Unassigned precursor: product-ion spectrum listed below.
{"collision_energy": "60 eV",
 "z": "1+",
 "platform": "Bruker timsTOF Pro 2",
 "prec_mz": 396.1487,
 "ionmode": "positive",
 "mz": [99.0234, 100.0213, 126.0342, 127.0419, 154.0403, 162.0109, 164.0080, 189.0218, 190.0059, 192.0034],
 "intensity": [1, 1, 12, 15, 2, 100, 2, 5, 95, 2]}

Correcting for [M+H]+, the parent compound comes out at 396.1487 - 1.0073 = 395.1414 Da.
Elemental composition C22H22ClN3O2 (+3.5 ppm, RDBE 13), picked from 129 formulas within 10 ppm.
Interpretation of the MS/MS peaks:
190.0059 C10H5ClNO+, loss of C12H18N2O
189.0218 C10H6ClN2+, loss of C12H17NO2
162.0109 C9H5ClN+, loss of C13H18N2O2
127.0419 C9H5N+, loss of C13H18ClN2O2
126.0342 C9H4N+, loss of C13H19ClN2O2
Fragment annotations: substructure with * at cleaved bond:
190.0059 *C(=O)c1ccc(Cl)c2cccnc12
162.0109 *c1ccc(Cl)c2cccnc12
127.0419 *c1ccc(*)c2ncccc12
126.0342 *c1ccc(*)c2ncccc12
We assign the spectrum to 5-chloro-8-[4-(2-ethoxyphenyl)piperazine-1-carbonyl]quinoline, formula C22H22ClN3O2, SMILES CCOc1ccccc1N1CCN(C(=O)c2ccc(Cl)c3cccnc23)CC1.
